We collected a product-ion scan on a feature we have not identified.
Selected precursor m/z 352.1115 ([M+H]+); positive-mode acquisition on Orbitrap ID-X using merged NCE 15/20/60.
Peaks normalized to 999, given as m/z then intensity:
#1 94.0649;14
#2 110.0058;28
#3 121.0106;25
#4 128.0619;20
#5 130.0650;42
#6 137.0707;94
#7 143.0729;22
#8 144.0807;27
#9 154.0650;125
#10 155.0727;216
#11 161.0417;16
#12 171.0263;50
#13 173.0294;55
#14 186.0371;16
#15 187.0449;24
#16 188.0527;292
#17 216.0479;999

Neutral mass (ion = [M+H]+): 352.1115 - 1.0073 = 351.1042 Da.
Of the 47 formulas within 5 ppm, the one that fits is C19H17N3O2S (+0.2 ppm, RDBE 13).
Formulas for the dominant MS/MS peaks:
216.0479 C12H10NOS+, loss of C7H8N2O
188.0527 C11H10NS+, loss of C8H8N2O2
173.0294 C10H7NS+, loss of C9H11N2O2
171.0263 C11H7S+, loss of C8H11N3O2
137.0707 C7H9N2O+, loss of C12H9NOS
Each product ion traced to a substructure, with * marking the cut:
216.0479 *C(=O)c1c(-n2cccc2)sc2c1CCC2
188.0527 *c1c(-n2cccc2)sc2c1CCC2
137.0707 *Nc1cccc(C(N)=O)c1
Note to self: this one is NC(=O)c1cccc(NC(=O)c2c(-n3cccc3)sc3c2CCC3)c1, C19H17N3O2S.
